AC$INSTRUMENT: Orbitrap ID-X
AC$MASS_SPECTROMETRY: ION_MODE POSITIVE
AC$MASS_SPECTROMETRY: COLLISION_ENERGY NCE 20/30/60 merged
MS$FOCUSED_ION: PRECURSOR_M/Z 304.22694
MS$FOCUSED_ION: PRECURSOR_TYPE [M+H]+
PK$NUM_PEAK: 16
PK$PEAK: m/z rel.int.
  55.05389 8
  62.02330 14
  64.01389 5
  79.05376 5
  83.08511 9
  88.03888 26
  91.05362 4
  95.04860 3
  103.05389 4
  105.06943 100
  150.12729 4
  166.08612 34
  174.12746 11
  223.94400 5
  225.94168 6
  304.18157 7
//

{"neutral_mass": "303.2198", "precursor_ion": "C19H30NO2+", "formula": "C19H29NO2", "groups": "carbamate; benzene ring", "smiles": "CC1CCC(C(C)C)C(OC(=O)NC(C)c2ccccc2)C1"}
